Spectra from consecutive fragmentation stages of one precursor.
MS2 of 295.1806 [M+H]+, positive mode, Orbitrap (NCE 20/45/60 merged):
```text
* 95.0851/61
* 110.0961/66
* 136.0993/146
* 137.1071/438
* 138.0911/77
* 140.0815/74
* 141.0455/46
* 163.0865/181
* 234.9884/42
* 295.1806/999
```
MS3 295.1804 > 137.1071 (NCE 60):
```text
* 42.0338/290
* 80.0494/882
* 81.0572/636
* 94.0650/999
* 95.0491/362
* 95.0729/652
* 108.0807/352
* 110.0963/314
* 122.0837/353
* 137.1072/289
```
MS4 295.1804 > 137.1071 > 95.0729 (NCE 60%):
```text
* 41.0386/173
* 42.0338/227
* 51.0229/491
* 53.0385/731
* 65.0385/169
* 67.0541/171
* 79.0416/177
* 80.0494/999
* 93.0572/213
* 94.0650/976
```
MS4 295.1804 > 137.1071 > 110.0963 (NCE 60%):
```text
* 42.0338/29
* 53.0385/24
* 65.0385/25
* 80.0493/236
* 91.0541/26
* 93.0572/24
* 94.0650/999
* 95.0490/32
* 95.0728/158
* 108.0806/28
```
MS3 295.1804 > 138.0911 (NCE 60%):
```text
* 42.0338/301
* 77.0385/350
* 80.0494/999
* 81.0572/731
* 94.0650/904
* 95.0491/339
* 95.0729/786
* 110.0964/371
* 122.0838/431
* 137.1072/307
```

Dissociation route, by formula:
C19H23N2O+ -(C11H10O)-> C8H13N2+ -(C2H4N)-> C6H9N+
C19H23N2O+ -(C11H10O)-> C8H13N2+ -(CHN)-> C7H12N+
1. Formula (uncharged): C19H22N2O
2. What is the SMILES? Cc1cc(C)c(NC(=O)C2CC2c2ccccc2C)c(C)n1
3. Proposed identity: rac-(1R,2R)-2-(2-methylphenyl)-N-(2,4,6-trimethylpyridin-3-yl)cyclopropane-1-carboxamide
